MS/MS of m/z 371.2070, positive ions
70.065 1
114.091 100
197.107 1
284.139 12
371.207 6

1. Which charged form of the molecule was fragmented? [M+H]+
2. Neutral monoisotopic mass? 370.2005
3. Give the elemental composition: C20H26N4O3
4. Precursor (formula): C20H27N4O3+
5. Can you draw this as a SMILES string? Cn1cc(C2CN(C(=O)OCCN3CCOCC3)Cc3ccccc32)cn1
6. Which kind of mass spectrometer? Orbitrap ID-X
7. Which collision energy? 30% (normalized)
